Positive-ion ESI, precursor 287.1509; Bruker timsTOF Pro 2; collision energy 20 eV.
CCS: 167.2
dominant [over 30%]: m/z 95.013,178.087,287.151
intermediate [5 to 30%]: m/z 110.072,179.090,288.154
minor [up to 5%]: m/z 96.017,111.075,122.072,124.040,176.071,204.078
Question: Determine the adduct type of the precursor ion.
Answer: [M+H]+
Question: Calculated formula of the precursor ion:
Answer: C15H19N4O2+
Question: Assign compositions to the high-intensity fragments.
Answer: 178.087 C10H12NO2+, 124.040 C6H6NO2+, 122.072 C6H8N3+, 110.072 C5H8N3+, 95.013 C5H3O2+
Question: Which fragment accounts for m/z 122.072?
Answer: C6H8N3+
Question: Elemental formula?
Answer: C15H18N4O2
Question: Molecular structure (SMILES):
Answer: CN(c1cccnn1)C1CCN(C(=O)c2ccoc2)CC1
